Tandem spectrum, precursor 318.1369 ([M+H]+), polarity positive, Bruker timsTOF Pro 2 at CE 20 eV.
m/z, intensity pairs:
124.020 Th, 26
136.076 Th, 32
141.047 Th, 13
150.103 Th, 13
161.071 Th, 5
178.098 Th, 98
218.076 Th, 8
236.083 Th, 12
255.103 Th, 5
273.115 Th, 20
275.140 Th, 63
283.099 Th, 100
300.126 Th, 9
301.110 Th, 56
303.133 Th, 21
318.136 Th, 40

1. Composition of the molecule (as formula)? C15H16FN5O2
2. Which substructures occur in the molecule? amide, lactam, pyridine, pyrazole, aryl fluoride
3. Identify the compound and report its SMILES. Cn1nccc1C1NC(=O)CCC1NC(=O)c1ccc(F)cn1
